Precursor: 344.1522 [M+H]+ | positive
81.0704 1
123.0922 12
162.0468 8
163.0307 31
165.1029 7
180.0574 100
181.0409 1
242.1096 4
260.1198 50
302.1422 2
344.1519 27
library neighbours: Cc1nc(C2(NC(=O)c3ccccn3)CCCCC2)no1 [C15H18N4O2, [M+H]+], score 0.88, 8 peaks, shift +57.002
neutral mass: 343.1445
formula: C17H18FN5O2
groups: amide, benzene ring, imidazole, aryl fluoride
smiles: Cc1nc(C2(NC(=O)c3cc(F)cc4[nH]cnc34)CCCCC2)no1
instrument: Bruker timsTOF Pro 2
collision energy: 20 eV
ccs: 178.2
